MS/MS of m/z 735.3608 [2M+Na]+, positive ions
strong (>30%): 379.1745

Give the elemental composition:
C19H24N4O3
Major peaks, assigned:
379.1745 C19H24N4NaO3+
Degrees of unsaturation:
10
Instrument:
Bruker timsTOF Pro 2
Energy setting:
20/40/60 eV combined
CCS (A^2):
277.9
